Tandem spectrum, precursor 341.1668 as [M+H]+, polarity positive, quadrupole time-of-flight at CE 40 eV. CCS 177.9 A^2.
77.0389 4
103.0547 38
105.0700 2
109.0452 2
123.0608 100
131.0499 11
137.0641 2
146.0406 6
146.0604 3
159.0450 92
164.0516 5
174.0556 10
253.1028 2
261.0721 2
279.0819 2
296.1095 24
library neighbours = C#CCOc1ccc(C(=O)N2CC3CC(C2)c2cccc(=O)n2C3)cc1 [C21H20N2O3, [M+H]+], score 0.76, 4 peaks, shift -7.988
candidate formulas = C12H28N4O3S2 (-2.2 ppm), C20H21FN2O2 (+2.4 ppm), C15H21F5N2O (+6.2 ppm), C13H26FN2O5P (+9.4 ppm); 46 CHNOPSFCl formulas within 10 ppm
formula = C20H21FN2O2
neutral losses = C2H7N (dimethylamine or ethylamine) to 296.1095
smiles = c1cc(F)ccc1CCNC(=O)c1oc2ccccc2c1CN(C)C
